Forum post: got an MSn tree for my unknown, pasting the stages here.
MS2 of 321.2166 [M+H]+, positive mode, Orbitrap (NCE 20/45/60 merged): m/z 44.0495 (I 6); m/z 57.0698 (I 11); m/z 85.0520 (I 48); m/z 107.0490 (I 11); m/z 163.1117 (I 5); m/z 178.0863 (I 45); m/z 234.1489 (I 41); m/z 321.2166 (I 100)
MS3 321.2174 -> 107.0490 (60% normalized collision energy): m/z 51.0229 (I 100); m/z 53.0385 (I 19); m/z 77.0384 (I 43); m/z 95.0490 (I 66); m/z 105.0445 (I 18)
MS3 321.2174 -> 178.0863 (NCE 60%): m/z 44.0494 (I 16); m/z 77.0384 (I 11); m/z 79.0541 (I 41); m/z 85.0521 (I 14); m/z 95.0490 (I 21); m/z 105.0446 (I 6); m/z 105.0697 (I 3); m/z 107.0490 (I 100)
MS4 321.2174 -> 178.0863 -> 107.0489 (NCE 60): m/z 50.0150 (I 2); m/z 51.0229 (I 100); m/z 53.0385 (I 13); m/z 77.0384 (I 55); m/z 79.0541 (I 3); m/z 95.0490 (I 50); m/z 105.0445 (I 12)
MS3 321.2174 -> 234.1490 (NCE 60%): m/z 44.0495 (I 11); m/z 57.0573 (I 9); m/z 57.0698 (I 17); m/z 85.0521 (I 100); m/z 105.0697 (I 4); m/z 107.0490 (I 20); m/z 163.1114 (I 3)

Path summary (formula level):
C18H29N2O3+ -(C11H22N2O2)-> C7H7O+
C18H29N2O3+ -(C8H17NO)-> C10H12NO2+ -(C3H5NO)-> C7H7O+
C18H29N2O3+ -(C4H9NO)-> C14H20NO2+
1. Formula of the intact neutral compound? C18H28N2O3
2. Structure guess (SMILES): CC(C)(C)c1ccc(OCC(=O)NCCN2CCOCC2)cc1
